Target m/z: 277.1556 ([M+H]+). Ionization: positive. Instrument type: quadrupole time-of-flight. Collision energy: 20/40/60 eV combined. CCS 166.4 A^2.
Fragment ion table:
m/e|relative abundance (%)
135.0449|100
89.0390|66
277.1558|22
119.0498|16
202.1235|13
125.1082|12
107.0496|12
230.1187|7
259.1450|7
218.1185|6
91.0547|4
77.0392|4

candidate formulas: C15H20N2O3 (+3.4 ppm), C13H17FN6 (-5.6 ppm), C9H21N6O2P (+7.1 ppm), C10H20F4N2O2 (+8.1 ppm), C10H18F2N6O (-9.7 ppm); 15 CHNOPSFCl formulas within 10 ppm
formula: C15H20N2O3
smiles: CNC(=O)C1(C)CCN(C(=O)c2cccc(CO)c2)C1
name: 1-[3-(hydroxymethyl)benzoyl]-N,3-dimethylpyrrolidine-3-carboxamide
